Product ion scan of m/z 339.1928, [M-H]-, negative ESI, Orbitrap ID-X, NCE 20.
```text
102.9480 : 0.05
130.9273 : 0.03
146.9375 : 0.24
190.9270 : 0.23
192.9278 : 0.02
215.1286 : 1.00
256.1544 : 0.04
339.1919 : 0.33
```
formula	C18H24N6O
fragments	256.1544 C14H18N5-, 215.1286 C12H15N4-
